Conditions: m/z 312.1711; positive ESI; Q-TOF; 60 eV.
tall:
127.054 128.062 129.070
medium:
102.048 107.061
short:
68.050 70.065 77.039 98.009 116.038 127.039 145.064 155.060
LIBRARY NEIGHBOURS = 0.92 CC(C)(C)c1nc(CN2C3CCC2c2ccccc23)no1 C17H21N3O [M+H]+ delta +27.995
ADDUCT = [M+H]+
NEUTRAL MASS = 311.1634
CANDIDATE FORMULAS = C18H21N3O2 (+1.4 ppm), C13H22ClN7 (+4.2 ppm), C17H26ClNO2 (-4.4 ppm); 25 CHNOPSFCl formulas within 10 ppm
FORMULA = C18H21N3O2
FRAGMENTS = 129.070 C10H9+; 128.062 C10H8+; 127.054 C10H7+; 107.061 C6H7N2+; 102.048 C8H6+
DIAGNOSTIC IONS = 77.039 = phenyl
GROUPS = urea; benzene ring
SMILES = Cc1noc(C)c1CN(C)C(=O)NC1C2Cc3ccccc3C21
